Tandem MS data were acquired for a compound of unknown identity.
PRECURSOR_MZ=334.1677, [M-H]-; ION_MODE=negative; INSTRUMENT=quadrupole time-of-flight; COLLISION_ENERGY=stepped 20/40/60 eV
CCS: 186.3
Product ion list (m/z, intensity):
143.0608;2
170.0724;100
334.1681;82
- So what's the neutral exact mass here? 335.1746
- What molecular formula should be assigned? C19H21N5O
- rdbe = 12
- Structure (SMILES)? Cn1nccc1C1OCCC1CNc1cc(-c2ccccc2)ncn1
